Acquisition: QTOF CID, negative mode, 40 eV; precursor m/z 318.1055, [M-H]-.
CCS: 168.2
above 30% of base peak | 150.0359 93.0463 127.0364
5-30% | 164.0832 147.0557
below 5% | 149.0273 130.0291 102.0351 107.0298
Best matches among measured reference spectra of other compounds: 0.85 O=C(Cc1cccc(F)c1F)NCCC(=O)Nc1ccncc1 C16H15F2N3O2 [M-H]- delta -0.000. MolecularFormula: C16H15F2N3O2. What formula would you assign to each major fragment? 164.0832 C8H10N3O-, 150.0359 C8H5FNO-, 147.0557 C8H7N2O-, 127.0364 C7H5F2-, 93.0463 C5H5N2-. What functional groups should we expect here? amide; benzene ring; pyridine; aryl fluoride. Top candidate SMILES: O=C(Cc1c(F)cccc1F)NCCC(=O)Nc1ccncc1. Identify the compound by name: 3-[2-(2,6-difluorophenyl)acetamido]-N-(pyridin-4-yl)propanamide.
